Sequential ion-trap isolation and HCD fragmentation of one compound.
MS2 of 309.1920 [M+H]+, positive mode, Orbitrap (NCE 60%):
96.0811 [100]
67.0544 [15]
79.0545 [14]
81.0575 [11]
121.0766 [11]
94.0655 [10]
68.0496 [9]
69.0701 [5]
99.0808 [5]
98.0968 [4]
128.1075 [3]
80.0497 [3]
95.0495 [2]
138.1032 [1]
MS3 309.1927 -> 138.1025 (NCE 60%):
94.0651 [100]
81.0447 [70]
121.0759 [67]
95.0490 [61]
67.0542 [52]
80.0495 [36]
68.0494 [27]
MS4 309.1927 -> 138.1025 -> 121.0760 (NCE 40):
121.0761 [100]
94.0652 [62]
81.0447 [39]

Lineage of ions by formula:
C15H25N4O3+ -(C8H13NO3)-> C7H12N3+ -(H3N)-> C7H9N2+
Formula	C15H24N4O3
Smiles	COCC1(O)CCN(C(=O)NC2CCc3[nH]ncc3C2)CC1
